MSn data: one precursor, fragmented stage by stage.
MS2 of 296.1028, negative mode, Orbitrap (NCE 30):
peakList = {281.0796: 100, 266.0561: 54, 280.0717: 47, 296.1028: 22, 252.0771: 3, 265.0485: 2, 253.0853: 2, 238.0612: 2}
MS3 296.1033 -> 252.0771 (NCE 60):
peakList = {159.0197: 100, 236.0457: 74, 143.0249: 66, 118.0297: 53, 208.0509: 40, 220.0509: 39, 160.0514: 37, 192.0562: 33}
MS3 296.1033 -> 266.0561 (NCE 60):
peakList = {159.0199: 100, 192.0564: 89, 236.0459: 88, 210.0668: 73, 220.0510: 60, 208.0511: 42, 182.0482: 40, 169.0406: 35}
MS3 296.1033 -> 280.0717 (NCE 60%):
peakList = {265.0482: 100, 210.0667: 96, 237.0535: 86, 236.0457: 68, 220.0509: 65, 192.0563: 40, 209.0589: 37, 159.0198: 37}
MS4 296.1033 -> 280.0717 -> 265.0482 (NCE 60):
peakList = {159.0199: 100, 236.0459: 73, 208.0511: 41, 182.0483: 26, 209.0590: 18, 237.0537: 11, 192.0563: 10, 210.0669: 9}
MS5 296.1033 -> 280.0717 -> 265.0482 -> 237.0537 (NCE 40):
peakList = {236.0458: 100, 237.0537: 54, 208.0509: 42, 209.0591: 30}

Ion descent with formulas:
C16H14N3O3- -(C2H4O)-> C14H10N3O2-
C16H14N3O3- -(C2H6)-> C14H8N3O3-
C16H14N3O3- -(CH4)-> C15H10N3O3- -(CH3)-> C14H7N3O3- -(CO)-> C13H7N3O2-
1. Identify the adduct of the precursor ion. [M-H]-
2. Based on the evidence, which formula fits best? C16H15N3O3
3. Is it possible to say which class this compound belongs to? Organoheterocyclic compounds > Diazanaphthalenes > Benzodiazines
4. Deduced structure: COc1cc2ncnc(Nc3cccc(O)c3)c2cc1OC
5. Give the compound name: whi-p180
